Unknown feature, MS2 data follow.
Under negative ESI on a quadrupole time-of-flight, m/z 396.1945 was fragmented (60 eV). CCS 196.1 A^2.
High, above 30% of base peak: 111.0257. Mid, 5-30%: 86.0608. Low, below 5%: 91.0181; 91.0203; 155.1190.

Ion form [M+HCOO]-; neutral M computed as 396.1945 - 44.9982 = 351.1963.
Of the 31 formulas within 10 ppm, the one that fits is C18H26FN3O3 (+1.4 ppm, RDBE 7).
Identify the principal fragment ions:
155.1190 C8H15N2O-, loss of C11H12FNO4
111.0257 C6H4FO-, loss of C13H23N3O4
86.0608 C4H8NO-, loss of C15H19FN2O4
Portions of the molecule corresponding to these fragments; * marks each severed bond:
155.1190 *N1CCCC(C(=O)NCC)C1
111.0257 *Oc1ccc(F)cc1
Spectrum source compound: CCNC(=O)C1CCCN(C(=O)NC(C)COc2ccc(F)cc2)C1, C18H26FN3O3.
